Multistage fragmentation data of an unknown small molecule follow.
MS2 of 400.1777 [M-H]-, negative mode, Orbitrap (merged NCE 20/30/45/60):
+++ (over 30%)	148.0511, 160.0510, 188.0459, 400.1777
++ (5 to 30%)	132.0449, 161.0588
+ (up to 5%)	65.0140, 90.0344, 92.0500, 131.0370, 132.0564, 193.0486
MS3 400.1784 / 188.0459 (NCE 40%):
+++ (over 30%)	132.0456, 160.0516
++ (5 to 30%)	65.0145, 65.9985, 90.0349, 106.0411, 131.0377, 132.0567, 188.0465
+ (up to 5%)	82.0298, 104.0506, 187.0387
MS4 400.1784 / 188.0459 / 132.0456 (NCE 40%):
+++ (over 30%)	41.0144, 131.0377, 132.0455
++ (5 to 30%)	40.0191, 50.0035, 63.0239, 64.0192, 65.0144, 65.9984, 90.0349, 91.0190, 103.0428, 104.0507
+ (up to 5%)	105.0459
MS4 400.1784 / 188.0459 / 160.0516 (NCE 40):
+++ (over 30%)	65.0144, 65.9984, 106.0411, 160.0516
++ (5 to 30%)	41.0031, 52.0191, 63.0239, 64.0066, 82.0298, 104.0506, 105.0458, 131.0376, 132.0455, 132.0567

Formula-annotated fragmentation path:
C23H22N5O2-, minus C14H16N2 gives C9H6N3O2-, minus CN2O gives C8H6NO-
C23H22N5O2-, minus C14H16N2 gives C9H6N3O2-, minus CO gives C8H6N3O-
- What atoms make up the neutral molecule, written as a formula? C23H23N5O2
- Elucidated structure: Cc1nc2cc[nH]n2c(=O)c1CC(=O)N(Cc1ccccc1)C(C)c1ccccn1
